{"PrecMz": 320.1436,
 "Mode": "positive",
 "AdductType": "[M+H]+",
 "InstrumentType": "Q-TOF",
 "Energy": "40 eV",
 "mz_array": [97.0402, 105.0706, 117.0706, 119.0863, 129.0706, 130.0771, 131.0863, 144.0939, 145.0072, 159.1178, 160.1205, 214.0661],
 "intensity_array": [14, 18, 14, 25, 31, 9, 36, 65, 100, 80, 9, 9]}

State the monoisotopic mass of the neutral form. 319.1354
Molecular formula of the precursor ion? C16H22N3O2S+
Annotated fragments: 159.1178 C12H15+, 145.0072 C4H5N2O2S+, 144.0939 C11H12+
m/z 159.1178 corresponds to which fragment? C12H15+
For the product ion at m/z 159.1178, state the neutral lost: C4H7N3O2S
Give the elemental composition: C16H21N3O2S
Calc. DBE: 8
Groups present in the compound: sulfonamide; benzene ring; pyrrolidine; pyrazole
Give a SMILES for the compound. Cc1cccc(C2CCCN2S(=O)(=O)c2ccnn2C)c1C
